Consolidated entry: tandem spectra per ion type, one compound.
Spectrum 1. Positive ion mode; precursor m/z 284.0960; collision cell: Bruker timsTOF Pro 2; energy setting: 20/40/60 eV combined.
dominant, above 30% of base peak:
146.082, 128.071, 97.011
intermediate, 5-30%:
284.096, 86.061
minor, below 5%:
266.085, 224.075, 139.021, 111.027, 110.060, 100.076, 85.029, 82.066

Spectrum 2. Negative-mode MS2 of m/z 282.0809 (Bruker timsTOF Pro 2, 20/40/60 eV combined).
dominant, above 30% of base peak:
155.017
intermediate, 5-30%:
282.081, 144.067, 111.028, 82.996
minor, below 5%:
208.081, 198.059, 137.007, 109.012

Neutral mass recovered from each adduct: 283.0887 from 284.0960 as [M+H]+; 283.0882 from 282.0809 as [M-H]-.
From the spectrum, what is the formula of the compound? C13H17NO4S. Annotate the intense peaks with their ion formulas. from the [M-H]- precursor, 198.059 C9H12NO2S-; 144.067 C6H10NO3-; 111.028 C6H7S-; 82.996 C4H3S-. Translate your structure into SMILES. O=C(O)CC1CN(C(=O)CCc2cccs2)CCO1. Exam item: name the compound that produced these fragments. 2-{4-[3-(thiophen-2-yl)propanoyl]morpholin-2-yl}acetic acid.
